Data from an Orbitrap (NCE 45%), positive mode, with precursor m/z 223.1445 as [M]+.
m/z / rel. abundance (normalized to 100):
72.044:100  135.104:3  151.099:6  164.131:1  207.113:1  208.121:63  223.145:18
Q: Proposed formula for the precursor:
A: C12H19N2O2+
Q: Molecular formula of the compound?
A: C12H19N2O2+
Q: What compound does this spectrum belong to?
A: Neostigmine
Q: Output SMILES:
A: CN(C)C(=O)Oc1cccc([N+](C)(C)C)c1
